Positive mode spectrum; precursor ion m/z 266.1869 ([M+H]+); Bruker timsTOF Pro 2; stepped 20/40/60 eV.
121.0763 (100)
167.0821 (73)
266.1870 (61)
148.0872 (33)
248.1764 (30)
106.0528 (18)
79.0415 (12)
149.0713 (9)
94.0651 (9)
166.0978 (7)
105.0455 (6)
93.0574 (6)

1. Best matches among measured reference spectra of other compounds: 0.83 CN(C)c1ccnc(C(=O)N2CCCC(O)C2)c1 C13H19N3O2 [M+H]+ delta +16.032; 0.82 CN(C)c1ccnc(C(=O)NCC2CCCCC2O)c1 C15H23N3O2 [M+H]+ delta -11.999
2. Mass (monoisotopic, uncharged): 265.1790
3. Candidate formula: C14H23N3O2
4. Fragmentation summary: 248.1764 C14H22N3O+, 167.0821 C8H11N2O2+, 149.0713 C8H9N2O+, 148.0872 C8H10N3+, 121.0763 C7H9N2+, 106.0528 C6H6N2+, 94.0651 C6H8N+, 79.0415 C5H5N+
5. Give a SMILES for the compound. CC(C)CC(CO)NC(=O)c1cc(N(C)C)ccn1
6. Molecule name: 4-(dimethylamino)-N-(1-hydroxy-4-methylpentan-2-yl)pyridine-2-carboxamide
